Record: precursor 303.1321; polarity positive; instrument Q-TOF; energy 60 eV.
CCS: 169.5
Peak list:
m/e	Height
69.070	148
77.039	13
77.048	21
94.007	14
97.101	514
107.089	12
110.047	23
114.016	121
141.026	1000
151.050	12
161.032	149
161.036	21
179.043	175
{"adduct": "[M+H]+", "formula": "C14H17F3N2O2", "groups": "amide, pyridine, trifluoromethyl", "smiles": "N(C(=O)C1CCCC(C)C1)c1cc(C(F)(F)F)c[nH]c1=O"}
